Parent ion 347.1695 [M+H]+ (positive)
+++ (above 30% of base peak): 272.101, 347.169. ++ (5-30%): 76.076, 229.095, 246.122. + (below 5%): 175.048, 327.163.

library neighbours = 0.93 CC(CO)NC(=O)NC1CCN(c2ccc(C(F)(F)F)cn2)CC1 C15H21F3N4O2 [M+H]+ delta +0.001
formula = C15H21F3N4O2
fragments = 272.101 C12H13F3N3O+, 246.122 C11H15F3N3+, 76.076 C3H10NO+
rdbe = 6
smiles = N(C(=O)NCC(C)O)C1CCN(c2ccc(C(F)(F)F)cn2)CC1
instrument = Bruker timsTOF Pro 2
collision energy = 20 eV
ccs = 178.7
